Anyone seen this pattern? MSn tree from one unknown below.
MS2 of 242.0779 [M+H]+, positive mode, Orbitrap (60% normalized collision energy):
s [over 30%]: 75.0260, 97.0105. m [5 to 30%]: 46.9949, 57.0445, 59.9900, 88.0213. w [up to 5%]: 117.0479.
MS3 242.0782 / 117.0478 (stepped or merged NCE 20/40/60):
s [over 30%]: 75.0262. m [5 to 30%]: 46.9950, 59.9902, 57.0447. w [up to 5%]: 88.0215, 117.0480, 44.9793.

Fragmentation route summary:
C10H16N3S2+, minus C6H7NS gives C4H9N2S+
formula: C10H15N3S2
smiles: CCSC1=NCN(Cc2cccs2)CN1
